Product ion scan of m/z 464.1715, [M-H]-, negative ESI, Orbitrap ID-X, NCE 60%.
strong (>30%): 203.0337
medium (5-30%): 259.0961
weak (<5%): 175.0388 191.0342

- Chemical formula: C26H27NO7
- Precursor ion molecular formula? C26H26NO7-
- Which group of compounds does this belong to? Carboxylic acids and derivatives
- Structure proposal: Cc1cc(=O)oc2c3c(cc(OCC(=O)NC(Cc4ccccc4)C(=O)O)c12)OC(C)(C)CC3
